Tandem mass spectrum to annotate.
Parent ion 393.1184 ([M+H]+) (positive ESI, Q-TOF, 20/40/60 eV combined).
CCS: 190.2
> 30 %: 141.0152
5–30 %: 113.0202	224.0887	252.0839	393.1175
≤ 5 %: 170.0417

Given [M+H]+, one obtains M = 393.1184 - 1.0073 = 392.1111 Da.
Formula: C20H19ClF2N2O2, +2.1 ppm, RDBE 11 (one of 166 candidates at 10 ppm).
Fragment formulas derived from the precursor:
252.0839 C13H12F2NO2+, loss of C7H8ClN
224.0887 C12H12F2NO+, loss of C8H8ClNO
141.0152 C7H3F2O+, loss of C13H17ClN2O
113.0202 C6H3F2+, loss of C14H17ClN2O2
So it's Cc1c(Cl)cccc1NC(=O)C1CCN(C(=O)c2ccc(F)cc2F)CC1, which fits C20H19ClF2N2O2.
